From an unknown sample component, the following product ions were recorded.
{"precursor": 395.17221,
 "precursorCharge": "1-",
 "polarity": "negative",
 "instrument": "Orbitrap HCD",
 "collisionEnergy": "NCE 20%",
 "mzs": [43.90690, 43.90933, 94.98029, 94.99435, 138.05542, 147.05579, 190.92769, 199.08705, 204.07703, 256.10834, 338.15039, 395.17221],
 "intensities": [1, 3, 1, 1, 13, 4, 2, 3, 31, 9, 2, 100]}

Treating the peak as [M-H]- leaves a neutral of 395.17221 + 1.0073 = 396.1795 Da.
Entry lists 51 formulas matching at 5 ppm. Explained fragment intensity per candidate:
C21H24N4O4 -0.7 ppm, 88%
C16H25ClN8O2 +1.5 ppm, 88%
C15H25N8O3P +1.9 ppm, 90%
C14H24N10O2S -2.4 ppm, 88%
C14H21FN10O3 +3.2 ppm, 88%
Equal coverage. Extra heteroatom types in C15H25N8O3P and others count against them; C21H24N4O4 stands (-0.7 ppm, RDBE 12).
Fragment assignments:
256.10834 C14H14N3O2-, loss of C7H9NO2
204.07703 C10H10N3O2-, loss of C11H13NO2
147.05579 C8H7N2O-, loss of C13H16N2O3
138.05542 C7H8NO2-, loss of C14H15N3O2
Substructure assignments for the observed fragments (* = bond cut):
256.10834 *CCC(C*)N(C)C(=O)c1cc(-c2ccc(C)o2)n[nH]1
204.07703 *N(C)C(=O)c1cc(-c2ccc(C)o2)n[nH]1
147.05579 *c1cc(-c2ccc(C)o2)n[nH]1
138.05542 *N(*)C(=O)c1cc(C)oc1C
These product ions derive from Cc1ccc(-c2cc(C(=O)N(C)C3CCN(C(=O)c4cc(C)oc4C)C3)[nH]n2)o1, molecular formula C21H24N4O4.
